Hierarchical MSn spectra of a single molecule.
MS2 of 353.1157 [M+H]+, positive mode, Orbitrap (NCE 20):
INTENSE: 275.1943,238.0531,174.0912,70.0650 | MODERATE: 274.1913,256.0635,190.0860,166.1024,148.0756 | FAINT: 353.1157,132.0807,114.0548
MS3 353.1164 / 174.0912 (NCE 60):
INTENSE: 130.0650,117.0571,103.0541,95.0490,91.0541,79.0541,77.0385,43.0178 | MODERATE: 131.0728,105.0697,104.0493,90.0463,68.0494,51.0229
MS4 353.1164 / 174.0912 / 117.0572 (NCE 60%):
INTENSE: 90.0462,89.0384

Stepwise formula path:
C16H21N2O5S+, minus C5H9NO4S gives C11H12NO+, minus C3H5O gives C8H7N+
What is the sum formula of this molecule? C16H20N2O5S
Propose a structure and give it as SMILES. c12ccc(S(=O)(=O)N(CC=C)CC(=O)O)cc1CCCN2C(C)=O
